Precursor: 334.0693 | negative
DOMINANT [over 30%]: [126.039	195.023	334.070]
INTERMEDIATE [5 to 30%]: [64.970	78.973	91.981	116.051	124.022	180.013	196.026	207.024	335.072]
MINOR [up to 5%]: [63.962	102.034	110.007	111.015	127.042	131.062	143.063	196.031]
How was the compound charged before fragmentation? [M-H]-. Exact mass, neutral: 335.0762. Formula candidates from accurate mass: C13H11F2N7S (+0.3 ppm), C15H17N3O2S2 (+1.1 ppm), C9H14ClF4N5O2 (-1.9 ppm), C15H12ClF2N5 (+4.9 ppm), C8H17F3N5O2PS (-8.0 ppm); 87 CHNOPSFCl formulas within 10 ppm. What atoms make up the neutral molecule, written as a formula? C15H17N3O2S2. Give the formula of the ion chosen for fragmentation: C15H16N3O2S2-. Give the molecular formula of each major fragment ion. 207.024 C9H7N2O2S-, 195.023 C8H7N2O2S-, 180.013 C8H6NO2S-, 126.039 C6H8NS-, 124.022 C6H6NS-, 116.051 C8H6N-, 91.981 CH2NO2S-, 78.973 HNO2S-. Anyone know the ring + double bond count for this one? 9. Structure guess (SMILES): CCc1cnc(CCNS(=O)(=O)Cc2cccc(C#N)c2)s1. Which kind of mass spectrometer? Bruker timsTOF Pro 2. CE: stepped 20/40/60 eV. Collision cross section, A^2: 178.6.
